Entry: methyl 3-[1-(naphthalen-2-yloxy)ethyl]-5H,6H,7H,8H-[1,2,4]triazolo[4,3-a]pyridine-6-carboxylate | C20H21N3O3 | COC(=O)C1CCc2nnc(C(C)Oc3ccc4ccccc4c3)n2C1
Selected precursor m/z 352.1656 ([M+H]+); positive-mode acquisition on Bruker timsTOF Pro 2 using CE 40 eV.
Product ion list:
208.109 = 999 = C10H14N3O2+
150.103 = 863 = C8H12N3+
209.116 = 690
148.088 = 127 = C8H10N3+
176.083 = 79 = C9H10N3O+
Collision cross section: 184.8
